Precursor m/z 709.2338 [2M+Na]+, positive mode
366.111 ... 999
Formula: C19H18FNO4
Fragments: 366.111 C19H18FNNaO4+
Instrument: Bruker timsTOF Pro 2
Collision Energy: 40 eV
Ccs: 257.4
